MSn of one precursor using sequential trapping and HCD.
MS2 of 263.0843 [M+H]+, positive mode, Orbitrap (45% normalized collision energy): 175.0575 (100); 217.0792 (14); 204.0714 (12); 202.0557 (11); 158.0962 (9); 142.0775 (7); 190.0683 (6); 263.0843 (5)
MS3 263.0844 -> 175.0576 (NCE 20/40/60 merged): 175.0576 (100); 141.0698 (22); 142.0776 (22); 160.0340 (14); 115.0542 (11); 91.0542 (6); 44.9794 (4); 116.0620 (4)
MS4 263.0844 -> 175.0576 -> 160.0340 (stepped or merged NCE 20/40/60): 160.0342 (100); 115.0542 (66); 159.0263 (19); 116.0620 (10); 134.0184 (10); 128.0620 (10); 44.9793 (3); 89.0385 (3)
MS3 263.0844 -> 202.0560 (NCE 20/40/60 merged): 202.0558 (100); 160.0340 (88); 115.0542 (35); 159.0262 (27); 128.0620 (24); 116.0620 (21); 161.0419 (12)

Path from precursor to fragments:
C13H15N2O2S+ -(C2H5O2)-> C11H10N2S+
- Elemental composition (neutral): C13H14N2O2S
- Connectivity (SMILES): Cc1ccc(-c2nc(N)sc2CC(=O)O)cc1C
